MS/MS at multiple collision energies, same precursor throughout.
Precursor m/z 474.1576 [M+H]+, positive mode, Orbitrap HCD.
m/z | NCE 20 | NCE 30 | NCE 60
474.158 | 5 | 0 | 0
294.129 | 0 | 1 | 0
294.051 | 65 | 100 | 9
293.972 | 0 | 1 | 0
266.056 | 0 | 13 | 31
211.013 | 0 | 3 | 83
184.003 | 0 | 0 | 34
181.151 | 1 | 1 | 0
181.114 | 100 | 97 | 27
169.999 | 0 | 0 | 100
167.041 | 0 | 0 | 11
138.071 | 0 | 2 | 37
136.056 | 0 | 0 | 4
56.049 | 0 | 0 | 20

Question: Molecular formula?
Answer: C23H22F3N5OS
Question: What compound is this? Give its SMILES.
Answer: N1(C(c2ccc(F)c(F)c2)c2sc3nc(CC)nn3c2O)CCN(c2ccc(F)cc2)CC1
